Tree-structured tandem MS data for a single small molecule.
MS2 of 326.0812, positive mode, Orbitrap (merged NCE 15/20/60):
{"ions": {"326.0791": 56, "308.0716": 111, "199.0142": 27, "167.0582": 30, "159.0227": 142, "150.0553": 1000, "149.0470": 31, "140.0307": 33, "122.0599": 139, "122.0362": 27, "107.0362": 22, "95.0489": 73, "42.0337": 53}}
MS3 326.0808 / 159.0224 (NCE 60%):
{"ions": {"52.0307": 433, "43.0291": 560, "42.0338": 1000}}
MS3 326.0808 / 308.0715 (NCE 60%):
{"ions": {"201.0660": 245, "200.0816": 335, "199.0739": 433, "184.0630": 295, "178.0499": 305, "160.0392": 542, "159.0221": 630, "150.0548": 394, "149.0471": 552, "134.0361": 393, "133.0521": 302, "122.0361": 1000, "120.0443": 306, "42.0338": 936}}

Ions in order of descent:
C13H16N3O5S+, minus C8H9NO3 gives C5H7N2O2S+
C13H16N3O5S+, minus H2O gives C13H14N3O4S+
Adduct	[M+H]+
Formula	C13H15N3O5S
Smiles	COc1ccc(C(=O)O)c(NS(=O)(=O)c2cn(C)nc2C)c1
